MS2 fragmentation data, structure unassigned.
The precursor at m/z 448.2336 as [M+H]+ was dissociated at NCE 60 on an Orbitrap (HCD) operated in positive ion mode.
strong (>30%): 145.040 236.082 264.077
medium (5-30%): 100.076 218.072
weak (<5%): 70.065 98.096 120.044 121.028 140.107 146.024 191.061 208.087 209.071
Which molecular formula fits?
C25H29N5O3
Propose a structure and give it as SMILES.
c1c(NC(=O)c2ccc3nc[nH]c3c2)cccc1C(=O)N1CCCC(CN2CCOCC2)C1
